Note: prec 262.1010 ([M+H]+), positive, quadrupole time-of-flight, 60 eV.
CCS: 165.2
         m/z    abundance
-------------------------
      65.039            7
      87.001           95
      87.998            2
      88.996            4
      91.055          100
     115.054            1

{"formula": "C13H15N3OS", "smiles": "CCCC(NC(=O)c1cnns1)c1ccccc1"}
